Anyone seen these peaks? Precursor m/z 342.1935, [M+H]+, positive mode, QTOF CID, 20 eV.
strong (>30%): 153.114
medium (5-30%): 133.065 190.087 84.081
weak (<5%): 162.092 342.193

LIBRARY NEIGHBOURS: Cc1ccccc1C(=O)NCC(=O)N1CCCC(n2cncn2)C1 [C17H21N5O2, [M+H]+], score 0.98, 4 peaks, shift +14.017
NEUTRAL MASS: 341.1852
FORMULA: C18H23N5O2
GROUPS: amide, benzene ring, piperidine
NAME: 3,4-dimethyl-N-{2-oxo-2-[2-(1H-1,2,4-triazol-3-yl)piperidin-1-yl]ethyl}benzamide
SMILES: O=C(CNC(=O)c1ccc(C)c(C)c1)N1CCCCC1c1nc[nH]n1
